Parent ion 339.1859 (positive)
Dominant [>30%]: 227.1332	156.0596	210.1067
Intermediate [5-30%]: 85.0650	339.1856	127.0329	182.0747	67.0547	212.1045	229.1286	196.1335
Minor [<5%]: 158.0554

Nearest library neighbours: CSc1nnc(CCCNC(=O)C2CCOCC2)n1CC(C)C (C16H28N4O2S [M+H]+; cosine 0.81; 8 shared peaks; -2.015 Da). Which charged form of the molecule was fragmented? [M+H]+. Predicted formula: C16H26N4O2S. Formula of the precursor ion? C16H27N4O2S+. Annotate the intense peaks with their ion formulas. 227.1332 C10H19N4S+, 210.1067 C10H16N3S+, 156.0596 C6H10N3S+, 127.0329 C5H7N2S+, 85.0650 C5H9O+. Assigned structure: CC(C)c1nnc(N2CCC(NC(=O)C3CCOCC3)CC2)s1. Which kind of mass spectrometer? Bruker timsTOF Pro 2. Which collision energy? 40 eV. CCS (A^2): 185.8.
